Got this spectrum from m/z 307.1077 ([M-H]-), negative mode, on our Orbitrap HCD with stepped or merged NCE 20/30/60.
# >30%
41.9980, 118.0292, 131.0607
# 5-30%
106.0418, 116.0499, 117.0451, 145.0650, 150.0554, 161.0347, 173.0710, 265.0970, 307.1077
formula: C18H16N2O3
fragments: 265.0970 C16H13N2O2-; 173.0710 C10H9N2O-; 131.0607 C8H7N2-; 118.0292 C7H4NO-; 41.9980 CNO-
smiles: C(O)(C(=O)NN=Cc1ccccc1OCC#C)c1ccccc1
